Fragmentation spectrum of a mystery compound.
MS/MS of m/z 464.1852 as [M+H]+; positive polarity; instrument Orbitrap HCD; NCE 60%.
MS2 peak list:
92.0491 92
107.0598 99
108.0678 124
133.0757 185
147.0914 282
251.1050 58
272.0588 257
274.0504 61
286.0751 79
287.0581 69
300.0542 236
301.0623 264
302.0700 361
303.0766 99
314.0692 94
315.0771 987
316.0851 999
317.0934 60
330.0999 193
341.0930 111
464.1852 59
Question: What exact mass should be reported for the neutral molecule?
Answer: 463.1775
Question: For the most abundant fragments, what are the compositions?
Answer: 316.0851 C16H15ClN3O2+, 315.0771 C16H14ClN3O2+, 300.0542 C15H11ClN3O2+, 272.0588 C14H11ClN3O+, 147.0914 C9H11N2+
Question: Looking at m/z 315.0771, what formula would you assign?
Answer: C16H14ClN3O2+
Question: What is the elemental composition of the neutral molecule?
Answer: C25H26ClN5O2
Question: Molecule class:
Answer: Imidazoles
Question: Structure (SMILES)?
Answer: COc1cc(OC)c(-c2cn3ccc(N4CCC(NCc5ccncc5)C4)cc3n2)cc1Cl
